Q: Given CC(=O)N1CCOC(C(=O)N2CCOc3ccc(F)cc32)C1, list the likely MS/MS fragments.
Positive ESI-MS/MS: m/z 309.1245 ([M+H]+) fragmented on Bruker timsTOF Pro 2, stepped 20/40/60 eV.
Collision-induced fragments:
86.0604 (100) C4H8NO+, 128.0713 (64) C6H10NO2+, 154.0673 (4) C8H9FNO+, 267.1152 (6) C13H16FN2O3+, 309.1252 (44) C15H18FN2O4+
Collision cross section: 165.6
